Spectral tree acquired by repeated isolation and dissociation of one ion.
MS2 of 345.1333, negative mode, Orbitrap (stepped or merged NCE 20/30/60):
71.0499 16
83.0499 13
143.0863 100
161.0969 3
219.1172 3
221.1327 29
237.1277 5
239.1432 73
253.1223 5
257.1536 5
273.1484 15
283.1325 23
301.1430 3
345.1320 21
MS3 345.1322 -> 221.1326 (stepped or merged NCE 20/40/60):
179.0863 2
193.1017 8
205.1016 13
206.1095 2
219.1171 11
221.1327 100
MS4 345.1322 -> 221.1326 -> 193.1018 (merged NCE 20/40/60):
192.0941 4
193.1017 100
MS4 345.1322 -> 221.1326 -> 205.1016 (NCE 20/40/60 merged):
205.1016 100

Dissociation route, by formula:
C19H21O6- -(C2H4O6)-> C17H17- -(C2H4)-> C15H13-
C19H21O6- -(C2H4O6)-> C17H17- -(CH4)-> C16H13-
adduct: [M-H]-
formula: C19H22O6
class: Terpene lactones
smiles: O=C(O)C1C2C(=CC3OC(=O)C2(C)C3O)C2CCC3(O)CC21CC3=C
name: Gibberellic Acid 3-Isolactone
